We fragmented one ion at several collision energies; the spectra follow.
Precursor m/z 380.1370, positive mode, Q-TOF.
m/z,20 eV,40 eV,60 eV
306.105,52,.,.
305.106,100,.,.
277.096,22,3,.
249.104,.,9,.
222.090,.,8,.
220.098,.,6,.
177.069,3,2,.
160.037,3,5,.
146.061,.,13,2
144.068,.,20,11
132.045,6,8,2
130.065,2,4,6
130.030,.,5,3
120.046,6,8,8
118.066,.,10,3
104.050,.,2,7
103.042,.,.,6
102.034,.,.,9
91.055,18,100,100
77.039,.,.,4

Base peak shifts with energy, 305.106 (C17H13N4O2+) first, then 91.055 (C7H7+) at the top of the ramp.
1. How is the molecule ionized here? [M+H]+
2. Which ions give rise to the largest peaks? 305.106 C17H13N4O2+, 146.061 C9H8NO+, 91.055 C7H7+
3. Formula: C19H17N5O4
4. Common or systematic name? 2-{[4-(1-benzyl-1H-1,2,3-triazole-4-amido)phenyl]formamido}acetic acid
5. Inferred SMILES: O=C(O)CNC(=O)c1ccc(NC(=O)c2cn(Cc3ccccc3)nn2)cc1
